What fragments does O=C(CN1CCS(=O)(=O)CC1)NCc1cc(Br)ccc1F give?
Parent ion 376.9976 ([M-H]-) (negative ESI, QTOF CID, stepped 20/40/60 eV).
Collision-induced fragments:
strong (>30%): 78.9191 208.9492
medium (5-30%): 376.9971 63.9625 258.9910 208.9448
Ion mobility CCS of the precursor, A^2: 176.3
